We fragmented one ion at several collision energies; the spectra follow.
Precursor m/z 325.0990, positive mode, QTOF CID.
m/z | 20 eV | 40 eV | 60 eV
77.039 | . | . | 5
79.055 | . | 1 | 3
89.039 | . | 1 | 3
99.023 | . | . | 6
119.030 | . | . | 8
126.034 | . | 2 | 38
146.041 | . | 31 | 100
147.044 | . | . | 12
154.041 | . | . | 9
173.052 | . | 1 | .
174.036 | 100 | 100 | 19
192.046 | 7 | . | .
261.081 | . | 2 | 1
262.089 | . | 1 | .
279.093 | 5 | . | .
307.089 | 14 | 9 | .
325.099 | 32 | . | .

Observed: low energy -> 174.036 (C10H5FNO+) base peak; high energy -> 146.041 (C9H5FN+) base peak.
- PRECURSOR_TYPE: [M+H]+
- For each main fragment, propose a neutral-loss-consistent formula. 307.089 C18H12FN2O2+, 174.036 C10H5FNO+, 146.041 C9H5FN+
- Elemental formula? C18H13FN2O3
- Top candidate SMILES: O=C(O)Cc1cccc(NC(=O)c2cc(F)cc3cccnc23)c1
- Name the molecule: 2-[3-(6-fluoroquinoline-8-amido)phenyl]acetic acid
